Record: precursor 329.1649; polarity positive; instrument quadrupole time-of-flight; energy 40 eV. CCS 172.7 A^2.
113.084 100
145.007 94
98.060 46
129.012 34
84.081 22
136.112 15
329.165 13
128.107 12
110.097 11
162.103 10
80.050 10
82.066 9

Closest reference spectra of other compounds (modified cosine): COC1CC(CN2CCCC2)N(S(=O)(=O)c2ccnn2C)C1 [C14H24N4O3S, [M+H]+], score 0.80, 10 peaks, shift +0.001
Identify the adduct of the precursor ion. [M+H]+
Enter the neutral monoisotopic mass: 328.1569
Give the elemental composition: C14H24N4O3S
Please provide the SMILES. n1cc(S(=O)(=O)N2CC(OC)CC2CN2CCCC2)cn1C
